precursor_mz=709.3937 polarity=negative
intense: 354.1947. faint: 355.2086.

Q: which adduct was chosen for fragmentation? [2M-H]-. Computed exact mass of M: 355.2008. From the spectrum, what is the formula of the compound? C19H25N5O2. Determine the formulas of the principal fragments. 354.1947 C19H24N5O2-. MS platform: Bruker timsTOF Pro 2. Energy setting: stepped 20/40/60 eV. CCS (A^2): 273.2.
